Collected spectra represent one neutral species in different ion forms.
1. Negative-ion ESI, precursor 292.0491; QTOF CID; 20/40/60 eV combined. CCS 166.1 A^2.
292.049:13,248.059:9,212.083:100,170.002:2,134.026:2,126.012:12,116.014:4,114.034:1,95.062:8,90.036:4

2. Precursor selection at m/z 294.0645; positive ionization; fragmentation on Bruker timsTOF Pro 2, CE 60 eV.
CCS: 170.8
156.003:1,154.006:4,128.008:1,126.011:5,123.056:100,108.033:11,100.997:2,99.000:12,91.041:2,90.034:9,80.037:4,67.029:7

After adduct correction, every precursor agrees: 293.0564 from 292.0491 as [M-H]-; 293.0572 from 294.0645 as [M+H]+.
Formula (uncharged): C13H12ClN3O3. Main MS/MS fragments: from the [M+H]+ precursor, 154.006 C7H5ClNO+, 126.011 C6H5ClN+, 123.056 C6H7N2O+, 90.034 C6H4N+, 67.029 C3H3N2+. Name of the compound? 2-chloro-4-(5-ethyl-1H-pyrazole-3-amido)benzoic acid. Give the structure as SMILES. CCc1cc(C(=O)Nc2ccc(C(=O)O)c(Cl)c2)n[nH]1.
